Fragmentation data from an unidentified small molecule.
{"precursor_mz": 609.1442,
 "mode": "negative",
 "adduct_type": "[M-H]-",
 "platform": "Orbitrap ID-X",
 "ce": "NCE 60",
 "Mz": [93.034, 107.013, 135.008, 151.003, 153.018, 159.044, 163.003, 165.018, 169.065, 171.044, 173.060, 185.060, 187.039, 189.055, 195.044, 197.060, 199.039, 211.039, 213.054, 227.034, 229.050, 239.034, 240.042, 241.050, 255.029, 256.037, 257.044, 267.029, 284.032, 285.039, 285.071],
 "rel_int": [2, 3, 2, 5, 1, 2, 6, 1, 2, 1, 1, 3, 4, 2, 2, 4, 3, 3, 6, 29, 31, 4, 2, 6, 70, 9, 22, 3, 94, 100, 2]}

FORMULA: C27H30O16
SMILES: O=c1c(OC2OC(COC3OC(CO)C(O)C(O)C3O)C(O)C(O)C2O)c(-c2ccc(O)cc2)oc2cc(O)cc(O)c12
NAME: Kaempferol 3-O-gentiobioside
REPORTED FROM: Senna alata, Tribulus terrestris, Meconopsis horridula and others
